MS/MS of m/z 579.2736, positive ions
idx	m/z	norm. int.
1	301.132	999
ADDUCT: [2M+Na]+
FORMULA: C18H18N2O
INSTRUMENT: Bruker timsTOF Pro 2
COLLISION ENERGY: 40 eV
CCS: 291.1
